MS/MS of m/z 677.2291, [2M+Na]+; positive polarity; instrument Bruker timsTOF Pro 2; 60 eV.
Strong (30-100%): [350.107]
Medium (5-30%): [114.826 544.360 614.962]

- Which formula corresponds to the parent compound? C15H16F3N3O2
